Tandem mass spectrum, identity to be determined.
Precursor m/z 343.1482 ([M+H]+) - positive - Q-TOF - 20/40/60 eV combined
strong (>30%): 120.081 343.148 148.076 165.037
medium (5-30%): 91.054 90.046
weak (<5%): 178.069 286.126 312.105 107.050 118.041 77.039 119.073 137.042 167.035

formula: C19H22N2O2S
smiles: CNC(=O)c1ccc(CN(C)C(=O)c2cc3c(s2)CCCC3)cc1
